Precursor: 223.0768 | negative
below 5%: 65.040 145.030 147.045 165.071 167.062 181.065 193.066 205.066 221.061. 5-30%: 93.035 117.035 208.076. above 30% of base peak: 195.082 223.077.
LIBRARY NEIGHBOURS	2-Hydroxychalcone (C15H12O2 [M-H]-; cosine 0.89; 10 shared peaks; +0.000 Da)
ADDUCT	[M-H]-
FORMULA	C15H12O2
CLASS	Linear 1,3-diarylpropanoids
NP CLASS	Shikimates and Phenylpropanoids > Flavonoids
NAME	2'-Hydroxychalcone
SMILES	O=C(C=Cc1ccccc1)c1ccccc1O
REPORTED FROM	Cryptocarya concinna
INSTRUMENT	Orbitrap ID-X
COLLISION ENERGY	NCE 20/45/60 merged
